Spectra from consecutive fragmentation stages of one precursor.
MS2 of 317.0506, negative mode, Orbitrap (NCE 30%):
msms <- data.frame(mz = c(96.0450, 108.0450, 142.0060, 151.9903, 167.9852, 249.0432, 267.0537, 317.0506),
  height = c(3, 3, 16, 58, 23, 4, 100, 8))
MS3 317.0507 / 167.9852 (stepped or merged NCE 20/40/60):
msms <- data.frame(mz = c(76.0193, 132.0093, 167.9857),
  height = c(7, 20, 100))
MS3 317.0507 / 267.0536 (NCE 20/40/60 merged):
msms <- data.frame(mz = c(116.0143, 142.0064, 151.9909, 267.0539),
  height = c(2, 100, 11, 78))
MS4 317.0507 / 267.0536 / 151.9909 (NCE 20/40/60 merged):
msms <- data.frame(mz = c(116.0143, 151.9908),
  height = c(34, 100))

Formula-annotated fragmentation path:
C13H12ClF2N2O3-, minus C6H9F2NO gives C7H3ClNO2-
C13H12ClF2N2O3-, minus CF2 gives C12H12ClN2O3-, minus C5H9NO2 gives C7H3ClNO-
{"adduct": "[M-H]-", "formula": "C13H13ClF2N2O3", "smiles": "O=C1CCCC(C(=O)Nc2ccc(Cl)cc2OC(F)F)N1"}
